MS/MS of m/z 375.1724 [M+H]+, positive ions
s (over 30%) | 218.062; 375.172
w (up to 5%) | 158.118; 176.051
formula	C20H23FN2O4
groups	carboxylic acid, amide, benzene ring, piperidine, aryl fluoride
smiles	O=C(O)CCC1CCCN(C(=O)CCc2ncc(-c3ccc(F)cc3)o2)C1
instrument	Bruker timsTOF Pro 2
collision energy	20 eV
ccs	192.3
